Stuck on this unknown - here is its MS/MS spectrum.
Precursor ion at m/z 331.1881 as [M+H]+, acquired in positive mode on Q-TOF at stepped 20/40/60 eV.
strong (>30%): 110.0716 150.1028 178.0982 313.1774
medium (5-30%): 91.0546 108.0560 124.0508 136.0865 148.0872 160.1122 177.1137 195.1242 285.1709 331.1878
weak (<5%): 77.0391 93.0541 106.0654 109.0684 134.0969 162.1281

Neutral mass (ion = [M+H]+): 331.1881 - 1.0073 = 330.1808 Da.
For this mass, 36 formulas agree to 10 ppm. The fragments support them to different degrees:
C16H22N6O2 +1.2 ppm, 98%
C13H23FN6O3 -2.3 ppm, 95%
C13H26N6O2S -9.0 ppm, 77%
Tie-break: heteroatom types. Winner C16H22N6O2 (+1.2 ppm, RDBE 9); runner-up C13H23FN6O3 needs more element kinds.
Diagnostic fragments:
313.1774 C16H21N6O+, loss of water (H2O)
195.1242 C9H15N4O+, loss of C7H8N2O
178.0982 C9H12N3O+, loss of C7H11N3O
177.1137 C9H13N4+, loss of C7H10N2O2
150.1028 C8H12N3+, loss of C8H11N3O2
110.0716 C5H8N3+, loss of C11H15N3O2
108.0560 C5H6N3+, loss of C11H17N3O2
Substructure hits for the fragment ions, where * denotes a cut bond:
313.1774 *C1(Cc2cn(C3CCCN(c4ccn(C)n4)C3=O)nn2)CCC1
178.0982 *C1CCCN(c2ccn(C)n2)C1=O
110.0716 *CN(*)c1ccn(C)n1
108.0560 *CN(*)c1ccn(C)n1
What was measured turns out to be Cn1ccc(N2CCCC(n3cc(CC4(O)CCC4)nn3)C2=O)n1, i.e. C16H22N6O2.
